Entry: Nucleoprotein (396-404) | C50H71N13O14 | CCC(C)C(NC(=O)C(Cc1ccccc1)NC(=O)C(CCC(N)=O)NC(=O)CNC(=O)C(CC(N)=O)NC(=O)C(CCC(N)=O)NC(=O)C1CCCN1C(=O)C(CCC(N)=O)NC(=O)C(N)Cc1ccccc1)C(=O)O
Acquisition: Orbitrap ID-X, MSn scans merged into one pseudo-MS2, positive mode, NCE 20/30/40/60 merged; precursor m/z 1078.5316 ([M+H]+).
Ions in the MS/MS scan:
70.0650/1000 [C4H8N+]; 83.0602/97; 84.0443/367; 101.0708/162; 103.0542/112 [C8H7+]; 115.0865/237; 120.0807/584 [C8H10N+]; 186.0913/87; 226.1192/417; 276.1339/145 [C14H18N3O3+]; 300.1303/126; 340.1625/102
